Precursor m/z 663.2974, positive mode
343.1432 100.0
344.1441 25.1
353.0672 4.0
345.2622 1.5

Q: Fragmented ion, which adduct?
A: [2M+Na]+
Q: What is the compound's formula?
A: C17H21FN2O3
Q: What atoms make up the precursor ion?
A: C34H42F2N4NaO6+
Q: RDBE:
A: 8
Q: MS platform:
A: Bruker timsTOF Pro 2
Q: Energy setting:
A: 20 eV
Q: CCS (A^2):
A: 252.6
